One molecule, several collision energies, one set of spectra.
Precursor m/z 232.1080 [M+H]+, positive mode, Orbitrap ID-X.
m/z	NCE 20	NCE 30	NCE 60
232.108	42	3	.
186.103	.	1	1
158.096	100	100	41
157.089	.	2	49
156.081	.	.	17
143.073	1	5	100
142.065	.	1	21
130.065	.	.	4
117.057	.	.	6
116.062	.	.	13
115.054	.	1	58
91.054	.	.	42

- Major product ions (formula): 91.054 C7H7+
- Neutral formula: C12H13N3O2
- Candidate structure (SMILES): Cc1ccc(-n2nnc(CC(=O)O)c2C)cc1
